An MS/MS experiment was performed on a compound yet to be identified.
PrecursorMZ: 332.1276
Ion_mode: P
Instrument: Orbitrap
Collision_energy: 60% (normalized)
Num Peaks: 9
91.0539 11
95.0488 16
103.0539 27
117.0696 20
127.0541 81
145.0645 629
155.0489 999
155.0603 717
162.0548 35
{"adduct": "[M+H]+", "neutral_mass": "331.1208", "precursor_ion": "C21H18NO3+", "fragments": "155.0489 C11H7O+; 145.0645 C10H9O+; 127.0541 C10H7+", "formula": "C21H17NO3", "rdbe": "14", "groups": "lactam, ketone, alcohol, benzene ring", "smiles": "CN1C(=O)C(O)(CC(=O)c2cccc3ccccc23)c2ccccc21"}
